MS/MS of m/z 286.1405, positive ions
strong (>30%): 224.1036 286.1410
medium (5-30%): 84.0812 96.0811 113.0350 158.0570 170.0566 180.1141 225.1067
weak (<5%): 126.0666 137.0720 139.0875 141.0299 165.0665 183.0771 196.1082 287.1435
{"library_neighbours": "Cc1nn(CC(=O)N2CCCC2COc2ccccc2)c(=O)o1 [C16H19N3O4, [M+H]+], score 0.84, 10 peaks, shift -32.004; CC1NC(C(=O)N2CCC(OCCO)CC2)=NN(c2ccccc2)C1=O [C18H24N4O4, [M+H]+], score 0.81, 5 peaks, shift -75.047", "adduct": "[M+H]+", "neutral_mass": "285.1325", "formula": "C12H19N3O5", "rdbe": "5", "smiles": "Cc1nn(CC(=O)N2CCCC(OCCO)C2)c(=O)o1", "instrument": "Bruker timsTOF Pro 2", "collision_energy": "20 eV", "ccs": "158.2"}
